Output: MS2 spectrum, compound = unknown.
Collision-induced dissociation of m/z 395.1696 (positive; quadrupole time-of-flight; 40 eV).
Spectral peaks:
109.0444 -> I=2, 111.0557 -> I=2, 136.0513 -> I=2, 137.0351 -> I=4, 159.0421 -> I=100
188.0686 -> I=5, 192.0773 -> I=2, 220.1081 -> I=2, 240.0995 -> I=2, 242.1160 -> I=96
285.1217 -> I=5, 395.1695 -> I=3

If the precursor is [M+H]+, then M = 395.1696 - 1.0073 = 394.1623 Da.
Accurate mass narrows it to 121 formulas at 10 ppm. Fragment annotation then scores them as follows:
C14H19FN10O3 -0.6 ppm, 100%
C16H22F4N4O3 -1.2 ppm, 100%
C19H21F3N4O2 +1.7 ppm, 100%
Both C19H21F3N4O2 and C14H19FN10O3 account for the product ions equally. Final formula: C19H21F3N4O2 (+1.7 ppm, RDBE 10).
So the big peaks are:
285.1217 C14H16F3N2O+, loss of C5H6N2O
242.1160 C13H15F3N+, loss of C6H7N3O2
188.0686 C9H9F3N+, loss of C10H13N3O2
159.0421 C8H6F3+, loss of C11H16N4O2
137.0351 C6H5N2O2+, loss of C13H17F3N2
Here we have 6-methoxy-N-(1-{[3-(trifluoromethyl)phenyl]methyl}piperidin-4-yl)pyridazine-3-carboxamide, C19H21F3N4O2, whose SMILES is COc1ccc(C(=O)NC2CCN(Cc3cccc(C(F)(F)F)c3)CC2)nn1.
